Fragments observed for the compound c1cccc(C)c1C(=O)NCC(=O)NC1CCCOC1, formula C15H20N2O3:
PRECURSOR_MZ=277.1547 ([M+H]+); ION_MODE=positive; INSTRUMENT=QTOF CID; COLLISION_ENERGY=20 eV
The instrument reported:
**HIGH (30-100%)** 119.0495
**MID (5-30%)** 85.0654 102.0914 176.0712 277.1538
**LOW (0-5%)** 91.0547 148.0754 259.1450
CCS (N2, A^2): 168.4
